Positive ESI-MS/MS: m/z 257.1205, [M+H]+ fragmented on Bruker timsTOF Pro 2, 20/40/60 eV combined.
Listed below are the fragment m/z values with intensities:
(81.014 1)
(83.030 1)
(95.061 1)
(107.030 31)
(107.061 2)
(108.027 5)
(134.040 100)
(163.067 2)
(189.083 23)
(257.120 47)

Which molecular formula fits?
C14H13FN4
Which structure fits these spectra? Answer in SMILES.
N#Cc1ccc(CN2CC(n3cccn3)C2)c(F)c1
Known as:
3-fluoro-4-{[3-(1H-pyrazol-1-yl)azetidin-1-yl]methyl}benzonitrile
